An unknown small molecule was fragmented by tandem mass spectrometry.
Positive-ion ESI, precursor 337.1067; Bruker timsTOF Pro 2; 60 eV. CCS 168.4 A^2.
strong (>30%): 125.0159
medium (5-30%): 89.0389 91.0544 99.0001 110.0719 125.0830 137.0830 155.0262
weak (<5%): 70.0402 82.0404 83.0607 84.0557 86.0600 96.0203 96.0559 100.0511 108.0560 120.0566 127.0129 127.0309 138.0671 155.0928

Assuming [M+H]+, what neutral mass results? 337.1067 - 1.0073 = 336.0994 Da.
Candidates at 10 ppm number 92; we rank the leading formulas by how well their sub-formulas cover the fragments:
C10H14F2N6O5 +0.1 ppm, 100%
C12H20N2O7S +0.9 ppm, 100%
C15H17ClN4O3 +1.5 ppm, 100%
Explained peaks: C15H17ClN4O3 ties C10H14F2N6O5. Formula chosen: C15H17ClN4O3 (+1.5 ppm, RDBE 9).
Formulas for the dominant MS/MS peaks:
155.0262 C8H8ClO+, loss of C7H10N4O2
137.0830 C6H9N4+, loss of C9H9ClO3
125.0830 C5H9N4+, loss of C10H9ClO3
125.0159 C7H6Cl+, loss of C8H12N4O3; chlorobenzyl
110.0719 C5H8N3+, loss of C10H10ClNO3
99.0001 C5H4Cl+, loss of C10H14N4O3
91.0544 C7H7+, loss of C8H11ClN4O3; benzyl/tropylium
89.0389 C7H5+, loss of C8H13ClN4O3
84.0557 C3H6N3+, loss of C12H12ClNO3
Q: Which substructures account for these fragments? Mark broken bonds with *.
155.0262 *Cc1c(Cl)cccc1OC
125.0159 *Cc1c(*)cccc1Cl
84.0557 *C(*)c1ncn[nH]1
Answer: 2-(2-chloro-6-methoxyphenyl)-N-[(2R,3S)-2-(1H-1,2,4-triazol-5-yl)oxolan-3-yl]acetamide; C15H17ClN4O3; COc1cccc(Cl)c1CC(=O)NC1CCOC1c1ncn[nH]1
